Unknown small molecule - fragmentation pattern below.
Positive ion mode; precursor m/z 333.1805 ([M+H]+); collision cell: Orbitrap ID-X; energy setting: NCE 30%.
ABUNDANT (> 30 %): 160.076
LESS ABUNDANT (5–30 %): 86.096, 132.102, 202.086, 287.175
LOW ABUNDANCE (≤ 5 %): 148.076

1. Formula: C18H24N2O4
2. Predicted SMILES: COc1cccc2ccn(CCC(=O)NC(CC(C)C)C(=O)O)c12
